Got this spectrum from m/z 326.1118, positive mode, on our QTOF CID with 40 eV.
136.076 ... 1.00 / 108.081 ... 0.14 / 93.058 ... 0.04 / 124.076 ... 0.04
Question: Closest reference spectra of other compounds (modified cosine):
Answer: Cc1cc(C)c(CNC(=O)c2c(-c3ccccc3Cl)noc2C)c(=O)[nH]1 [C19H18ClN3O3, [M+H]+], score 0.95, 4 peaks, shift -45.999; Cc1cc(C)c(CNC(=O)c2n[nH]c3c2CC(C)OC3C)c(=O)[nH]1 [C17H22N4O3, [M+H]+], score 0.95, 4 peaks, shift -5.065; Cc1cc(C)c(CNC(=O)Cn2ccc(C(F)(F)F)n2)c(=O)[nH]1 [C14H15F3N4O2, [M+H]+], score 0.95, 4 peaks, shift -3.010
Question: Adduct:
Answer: [M+H]+
Question: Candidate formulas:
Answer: C15H14F3N3O2 (+2.2 ppm), C7H19ClF3N7S (-5.5 ppm), C18H13F2N3O (+5.7 ppm), C8H11F4N9O (+6.9 ppm); 59 CHNOPSFCl formulas within 10 ppm
Question: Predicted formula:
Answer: C15H14F3N3O2
Question: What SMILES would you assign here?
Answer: Cc1cc(C)c(CNC(=O)c2ccc(C(F)(F)F)cn2)c(=O)[nH]1
